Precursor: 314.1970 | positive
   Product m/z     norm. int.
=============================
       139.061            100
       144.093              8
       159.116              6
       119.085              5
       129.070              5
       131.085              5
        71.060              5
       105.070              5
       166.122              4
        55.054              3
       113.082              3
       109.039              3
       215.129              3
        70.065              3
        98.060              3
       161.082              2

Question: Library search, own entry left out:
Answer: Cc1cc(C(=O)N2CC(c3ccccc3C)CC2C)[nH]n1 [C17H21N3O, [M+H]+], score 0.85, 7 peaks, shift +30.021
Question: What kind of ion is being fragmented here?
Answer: [M+H]+
Question: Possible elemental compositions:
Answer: C17H31NS2 (-0.2 ppm), C17H23N5O (-1.7 ppm), C16H27NO5 (+2.6 ppm), C14H29F2NO2S (+3.2 ppm); 8 CHNOPSFCl formulas within 5 ppm
Question: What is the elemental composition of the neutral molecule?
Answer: C17H23N5O
Question: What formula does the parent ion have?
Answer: C17H24N5O+
Question: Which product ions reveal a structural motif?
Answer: 70.065 = pyrrolinium (proline/pyrrolidine immonium)
Question: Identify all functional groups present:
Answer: urea; benzene ring; pyrrolidine
Question: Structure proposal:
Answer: Cc1ccc(C2CCN(C(=O)Nc3nc(C)n(C)n3)C2)c(C)c1
Question: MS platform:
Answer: Orbitrap ID-X
Question: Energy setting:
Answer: NCE 60
